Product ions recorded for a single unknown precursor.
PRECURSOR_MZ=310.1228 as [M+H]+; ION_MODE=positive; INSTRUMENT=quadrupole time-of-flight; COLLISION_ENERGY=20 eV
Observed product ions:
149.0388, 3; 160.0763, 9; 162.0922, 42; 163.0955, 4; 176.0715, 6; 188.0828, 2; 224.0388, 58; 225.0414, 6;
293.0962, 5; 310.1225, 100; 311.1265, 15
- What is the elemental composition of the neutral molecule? C14H19N3O3S
- Candidate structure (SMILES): NC1CCN(S(=O)(=O)c2ccc(N3CCCC3=O)cc2)C1
